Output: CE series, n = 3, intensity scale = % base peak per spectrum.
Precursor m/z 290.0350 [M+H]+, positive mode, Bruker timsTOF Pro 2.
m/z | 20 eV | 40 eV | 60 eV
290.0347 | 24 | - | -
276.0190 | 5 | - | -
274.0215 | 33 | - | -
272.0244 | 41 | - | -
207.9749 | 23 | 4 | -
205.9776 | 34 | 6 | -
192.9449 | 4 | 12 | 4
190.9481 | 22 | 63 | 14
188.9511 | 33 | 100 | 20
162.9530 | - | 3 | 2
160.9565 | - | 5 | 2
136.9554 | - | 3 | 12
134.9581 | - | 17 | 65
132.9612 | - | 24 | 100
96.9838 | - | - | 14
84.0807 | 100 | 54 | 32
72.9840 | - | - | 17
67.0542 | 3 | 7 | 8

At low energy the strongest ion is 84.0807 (C5H10N+), but at high energy 132.9612 (C5H3Cl2+) outgrows it.
formula: C12H13Cl2NO3
smiles: O=C(NC1CCCC1O)c1cc(Cl)cc(Cl)c1O
